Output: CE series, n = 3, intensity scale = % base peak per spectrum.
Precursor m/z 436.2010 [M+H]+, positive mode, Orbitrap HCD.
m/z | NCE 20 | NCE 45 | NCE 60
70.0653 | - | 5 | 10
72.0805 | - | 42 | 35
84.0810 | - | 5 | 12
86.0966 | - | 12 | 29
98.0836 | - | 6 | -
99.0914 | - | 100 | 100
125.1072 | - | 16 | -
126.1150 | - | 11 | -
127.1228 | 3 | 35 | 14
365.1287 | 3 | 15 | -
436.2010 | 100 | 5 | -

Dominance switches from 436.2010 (C20H30N5O4S+) to 99.0914 (C5H11N2+) across the collision energy range.
FRAGMENTS	365.1287 C16H21N4O4S+; 127.1228 C7H15N2+; 126.1150 C7H14N2+; 125.1072 C7H13N2+; 99.0914 C5H11N2+; 86.0966 C5H12N+; 84.0810 C5H10N+; 72.0805 C4H10N+
FORMULA	C20H29N5O4S
NAME	1-({2-METHYL-5-[4-(PYRROLIDINE-1-CARBONYL)-1H-PYRAZOL-5-YL]FURAN-3-YL}SULFONYL)-4-PROPYLPIPERAZINE
SMILES	CCCN1CCN(S(=O)(=O)c2cc(-c3[nH]ncc3C(=O)N3CCCC3)oc2C)CC1
